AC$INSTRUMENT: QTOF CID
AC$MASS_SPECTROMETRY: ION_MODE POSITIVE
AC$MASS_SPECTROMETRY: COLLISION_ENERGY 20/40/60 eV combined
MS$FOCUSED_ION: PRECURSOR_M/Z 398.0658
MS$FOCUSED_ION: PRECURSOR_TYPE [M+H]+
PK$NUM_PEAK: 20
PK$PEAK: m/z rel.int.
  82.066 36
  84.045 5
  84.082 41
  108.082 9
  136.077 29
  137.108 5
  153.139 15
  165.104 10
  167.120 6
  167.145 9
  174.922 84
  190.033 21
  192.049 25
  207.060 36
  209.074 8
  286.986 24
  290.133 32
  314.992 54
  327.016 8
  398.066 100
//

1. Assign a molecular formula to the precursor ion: C15H21BrN5OS+
2. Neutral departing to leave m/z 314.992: C5H9N
3. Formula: C15H20BrN5OS
4. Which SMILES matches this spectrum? Cc1c(C(=O)N(C)Cc2csc(Br)c2)nnn1C1CCNCC1
